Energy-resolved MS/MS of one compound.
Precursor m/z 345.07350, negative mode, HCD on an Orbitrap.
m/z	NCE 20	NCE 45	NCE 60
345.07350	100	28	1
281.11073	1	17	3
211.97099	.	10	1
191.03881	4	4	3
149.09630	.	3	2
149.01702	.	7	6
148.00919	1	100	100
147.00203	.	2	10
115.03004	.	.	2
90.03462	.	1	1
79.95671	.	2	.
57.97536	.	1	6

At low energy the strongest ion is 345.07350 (C17H17N2O2S2-), but at high energy 148.00919 (C7H4N2S-) outgrows it.
Question: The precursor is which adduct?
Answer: [M-H]-
Question: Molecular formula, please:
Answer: C17H18N2O2S2
Question: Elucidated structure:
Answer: Cc1cc(C)c(C)c(S(=O)(=O)Nc2ccc3ncsc3c2)c1C
